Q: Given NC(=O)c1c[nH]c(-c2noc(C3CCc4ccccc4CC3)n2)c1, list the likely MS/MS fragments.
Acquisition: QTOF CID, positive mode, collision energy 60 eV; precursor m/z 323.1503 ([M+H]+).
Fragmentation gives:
91.0550	73
103.0551	13
105.0707	57
108.0561	8
115.0548	60
117.0708	100
127.0553	6
128.0627	28
129.0703	35
130.0785	54
143.0863	16
145.1020	34
